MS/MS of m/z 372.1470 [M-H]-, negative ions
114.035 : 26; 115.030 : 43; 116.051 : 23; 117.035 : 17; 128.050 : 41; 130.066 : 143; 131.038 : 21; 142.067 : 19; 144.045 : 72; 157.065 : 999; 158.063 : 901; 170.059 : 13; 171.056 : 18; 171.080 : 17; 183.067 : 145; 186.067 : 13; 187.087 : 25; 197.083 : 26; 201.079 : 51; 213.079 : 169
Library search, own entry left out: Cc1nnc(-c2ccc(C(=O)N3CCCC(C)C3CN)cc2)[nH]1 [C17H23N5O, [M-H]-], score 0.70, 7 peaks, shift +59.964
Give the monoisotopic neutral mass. 373.1539
Candidate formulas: C21H19N5O2 (+1.1 ppm), C19H24N3O3P (-3.4 ppm), C20H23NO6 (+4.7 ppm), C10H21F2N7O6 (+5.7 ppm); 73 CHNOPSFCl formulas within 10 ppm
Write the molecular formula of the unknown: C21H19N5O2
What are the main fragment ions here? 213.079 C11H9N4O-, 201.079 C10H9N4O-, 183.067 C10H7N4-, 157.065 C11H9O-, 144.045 C9H6NO-, 130.066 C9H8N-, 128.050 C9H6N-
Degrees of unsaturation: 15
Predicted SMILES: N1C(=O)C2(CCN(C(=O)c3ccc(-c4nnc(C)[nH]4)cc3)C2)c2ccccc21
MS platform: Bruker timsTOF Pro 2
CE: 60 eV
Collision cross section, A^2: 201.2
